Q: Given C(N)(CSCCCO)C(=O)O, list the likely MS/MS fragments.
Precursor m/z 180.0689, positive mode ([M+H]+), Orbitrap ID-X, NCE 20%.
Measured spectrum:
LARGE at m/z 91.0210	163.0425.
MEDIUM at m/z 73.0104.
SMALL at m/z 59.0490	62.9897.
